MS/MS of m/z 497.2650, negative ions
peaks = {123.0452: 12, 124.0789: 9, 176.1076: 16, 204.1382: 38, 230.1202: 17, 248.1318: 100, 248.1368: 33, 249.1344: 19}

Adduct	[2M-H]-
Formula	C14H19NO3
Rdbe	6
Groups	carboxylic acid, amide
Smiles	C1C(NC(=O)C23CCCC2C3)C1C1CC1C(=O)O
Instrument	Bruker timsTOF Pro 2
Collision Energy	20/40/60 eV combined
Ccs	220.9
